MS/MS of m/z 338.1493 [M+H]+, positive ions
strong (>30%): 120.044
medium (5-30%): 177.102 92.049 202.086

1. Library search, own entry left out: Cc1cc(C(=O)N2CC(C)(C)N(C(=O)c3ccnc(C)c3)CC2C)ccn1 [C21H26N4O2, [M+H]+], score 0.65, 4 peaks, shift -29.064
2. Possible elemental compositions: C11H20F5N3O3 (-1.4 ppm), C19H19N3O3 (-1.8 ppm), C11H21ClFN7O2 (-2.7 ppm), C12H24F4NO3P (-2.9 ppm); 25 CHNOPSFCl formulas within 5 ppm
3. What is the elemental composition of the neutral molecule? C19H19N3O3
4. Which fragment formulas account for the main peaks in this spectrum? 177.102 C10H13N2O+, 120.044 C7H6NO+, 92.049 C6H6N+
5. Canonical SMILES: Cc1ccc(C(=O)NCCCNc2cc(=O)oc3ccccc23)cn1
6. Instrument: Orbitrap ID-X
7. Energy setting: NCE 45
